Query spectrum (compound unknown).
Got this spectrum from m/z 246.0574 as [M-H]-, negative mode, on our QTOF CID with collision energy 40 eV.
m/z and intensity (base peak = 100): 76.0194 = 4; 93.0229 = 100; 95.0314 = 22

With [M-H]- as the ion type, we get M = 246.0574 + 1.0073 = 247.0647.
formula_candidates=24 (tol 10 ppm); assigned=C13H10FNO3; error=+0.8 ppm; rdbe=9
MS2 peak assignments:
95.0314 C6H4F-, loss of C7H5NO3
76.0194 C5H2N-, loss of C8H7FO3
Structural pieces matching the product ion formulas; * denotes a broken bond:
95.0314 *c1ccccc1F
76.0194 *c1ccc(*)nc1
The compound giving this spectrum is 6-[(2-fluorophenyl)methoxy]pyridine-3-carboxylic acid, C13H10FNO3, SMILES O=C(O)c1ccc(OCc2ccccc2F)nc1.
